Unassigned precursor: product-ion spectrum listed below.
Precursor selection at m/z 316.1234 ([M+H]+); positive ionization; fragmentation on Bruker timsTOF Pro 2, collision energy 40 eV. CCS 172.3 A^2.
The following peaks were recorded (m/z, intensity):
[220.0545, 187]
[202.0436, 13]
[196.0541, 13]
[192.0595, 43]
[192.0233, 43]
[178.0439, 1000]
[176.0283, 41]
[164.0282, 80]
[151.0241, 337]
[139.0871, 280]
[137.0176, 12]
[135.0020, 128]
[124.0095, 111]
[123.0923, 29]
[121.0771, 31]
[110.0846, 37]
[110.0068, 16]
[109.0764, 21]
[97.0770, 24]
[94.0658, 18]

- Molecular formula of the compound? C15H17N5OS
- Translate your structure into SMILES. Cc1n[nH]c(C)c1C1COCCN1c1ncnc2sccc12
